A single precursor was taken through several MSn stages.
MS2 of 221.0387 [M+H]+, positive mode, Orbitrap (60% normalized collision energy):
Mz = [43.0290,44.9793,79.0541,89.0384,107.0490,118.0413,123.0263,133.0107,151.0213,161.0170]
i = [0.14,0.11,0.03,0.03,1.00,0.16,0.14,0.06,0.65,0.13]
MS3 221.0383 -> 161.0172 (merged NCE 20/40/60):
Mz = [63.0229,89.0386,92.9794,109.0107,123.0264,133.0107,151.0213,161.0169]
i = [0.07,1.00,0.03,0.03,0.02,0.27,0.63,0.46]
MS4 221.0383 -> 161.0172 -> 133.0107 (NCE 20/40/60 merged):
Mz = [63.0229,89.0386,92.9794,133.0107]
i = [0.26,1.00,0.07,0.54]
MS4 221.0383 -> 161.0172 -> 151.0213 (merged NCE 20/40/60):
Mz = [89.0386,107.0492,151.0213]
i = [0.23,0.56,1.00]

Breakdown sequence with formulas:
C10H9N2O2S+ -(C2H4O2)-> C8H5N2S+ -(N2)-> C8H5S+
Candidate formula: C10H8N2O2S
Assigned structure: NC1=NC(=O)C(=Cc2ccc(O)cc2)S1
